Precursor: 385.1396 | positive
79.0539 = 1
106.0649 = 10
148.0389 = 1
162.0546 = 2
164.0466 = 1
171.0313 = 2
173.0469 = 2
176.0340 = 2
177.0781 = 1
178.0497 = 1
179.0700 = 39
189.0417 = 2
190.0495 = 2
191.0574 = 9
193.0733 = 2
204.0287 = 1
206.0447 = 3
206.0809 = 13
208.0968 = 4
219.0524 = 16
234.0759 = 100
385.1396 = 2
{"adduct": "[M+H]+", "neutral_mass": "384.1321", "formula": "C20H20N2O6", "precursor_ion": "C20H21N2O6+", "fragments": "234.0759 C12H12NO4+; 219.0524 C11H9NO4+; 208.0968 C11H14NO3+; 206.0809 C11H12NO3+; 191.0574 C10H9NO3+; 106.0649 C7H8N+", "smiles": "COc1cc2cc(C(=O)NC(C(=O)O)c3ccccc3)[nH]c2c(OC)c1OC", "instrument": "Orbitrap ID-X", "collision_energy": "stepped or merged NCE 15/20/60"}
